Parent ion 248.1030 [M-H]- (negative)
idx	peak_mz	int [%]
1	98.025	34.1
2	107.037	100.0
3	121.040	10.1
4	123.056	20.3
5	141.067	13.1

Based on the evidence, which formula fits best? C12H15N3O3. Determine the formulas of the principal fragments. 141.067 C6H9N2O2-; 123.056 C6H7N2O-; 121.040 C6H5N2O-; 107.037 C6H5NO-; 98.025 C4H4NO2-. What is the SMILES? CN1CC(C(=O)NCc2ncccc2O)CC1=O. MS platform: Bruker timsTOF Pro 2. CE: 60 eV. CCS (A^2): 170.3.
